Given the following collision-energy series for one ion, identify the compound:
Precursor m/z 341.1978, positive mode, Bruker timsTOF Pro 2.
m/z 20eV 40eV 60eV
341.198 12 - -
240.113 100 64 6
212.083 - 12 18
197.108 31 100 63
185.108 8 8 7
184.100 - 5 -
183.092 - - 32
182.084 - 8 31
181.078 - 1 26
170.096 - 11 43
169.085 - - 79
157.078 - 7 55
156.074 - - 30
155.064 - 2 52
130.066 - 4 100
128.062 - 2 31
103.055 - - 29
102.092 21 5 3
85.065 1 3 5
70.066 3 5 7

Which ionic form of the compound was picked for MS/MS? [M+H]+
Propose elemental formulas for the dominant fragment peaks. 240.113 C14H14N3O+; 212.083 C12H10N3O+; 197.108 C13H13N2+; 183.092 C12H11N2+; 182.084 C12H10N2+; 181.078 C12H9N2+; 157.078 C10H9N2+; 102.092 C5H12NO+
Which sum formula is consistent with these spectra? C19H24N4O2
Top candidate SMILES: COCC1(NC(=O)NCc2ccc(-n3ccc(C4CC4)n3)cc2)CC1
